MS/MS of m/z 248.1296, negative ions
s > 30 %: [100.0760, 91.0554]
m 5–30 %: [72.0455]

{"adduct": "[M-H]-", "candidate_formulas": "C14H19NO3 (+1.5 ppm), C8H20N5O2P (+5.7 ppm), C12H16FN5 (-8.4 ppm); 8 CHNOPSFCl formulas within 10 ppm", "formula": "C14H19NO3", "smiles": "CCC(C)C(=O)NCCc1cccc(C(=O)O)c1", "name": "3-[2-(2-methylbutanamido)ethyl]benzoic acid", "instrument": "Bruker timsTOF Pro 2", "collision_energy": "40 eV", "ccs": "166.9"}
